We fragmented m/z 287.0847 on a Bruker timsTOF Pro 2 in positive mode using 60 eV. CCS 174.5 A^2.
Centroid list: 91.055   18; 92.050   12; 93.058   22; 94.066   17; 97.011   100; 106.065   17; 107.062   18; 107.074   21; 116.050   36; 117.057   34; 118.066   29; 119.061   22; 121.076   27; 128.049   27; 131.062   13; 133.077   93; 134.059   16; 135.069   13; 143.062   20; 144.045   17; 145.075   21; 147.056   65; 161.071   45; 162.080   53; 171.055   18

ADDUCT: [M+H]+
FORMULA: C15H14N2O2S
SMILES: O=C(Cc1cccs1)Nc1ccc2c(c1)CCC(=O)N2
NAME: N-(2-oxo-1,2,3,4-tetrahydroquinolin-6-yl)-2-(thiophen-2-yl)acetamide
